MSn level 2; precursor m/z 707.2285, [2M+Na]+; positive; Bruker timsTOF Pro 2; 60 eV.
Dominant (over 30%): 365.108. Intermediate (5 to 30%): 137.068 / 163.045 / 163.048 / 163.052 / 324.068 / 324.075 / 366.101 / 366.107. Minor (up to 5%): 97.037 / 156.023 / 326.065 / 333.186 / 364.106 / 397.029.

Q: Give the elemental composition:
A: C16H17F3N2O3
Q: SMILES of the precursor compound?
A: C(F)(F)(F)c1ccc(OCC=C)c(C(=O)NC2CCC(=O)NC2)c1
Q: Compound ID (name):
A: N-(6-oxopiperidin-3-yl)-2-(prop-2-en-1-yloxy)-5-(trifluoromethyl)benzamide
